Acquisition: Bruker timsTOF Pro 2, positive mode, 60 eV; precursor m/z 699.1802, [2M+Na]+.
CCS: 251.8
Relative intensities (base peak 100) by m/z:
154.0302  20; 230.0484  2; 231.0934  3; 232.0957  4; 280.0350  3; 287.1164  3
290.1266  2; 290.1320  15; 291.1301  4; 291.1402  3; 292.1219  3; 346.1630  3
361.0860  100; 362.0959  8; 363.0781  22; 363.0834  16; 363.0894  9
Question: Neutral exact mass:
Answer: 338.0968
Question: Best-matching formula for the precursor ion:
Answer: C30H38Cl2N8NaO2S2+
Question: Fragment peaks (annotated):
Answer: 361.0860 C15H19ClN4NaOS+; 154.0302 C5H9NNaOS+
Question: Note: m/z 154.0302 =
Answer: C5H9NNaOS+
Question: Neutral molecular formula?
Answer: C15H19ClN4OS
Question: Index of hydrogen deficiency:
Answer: 8
Question: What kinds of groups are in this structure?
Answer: amide; thioether; benzene ring; aryl chloride
Question: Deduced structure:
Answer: CCCNC(=O)CSc1nnc(-c2cccc(Cl)c2)n1CC
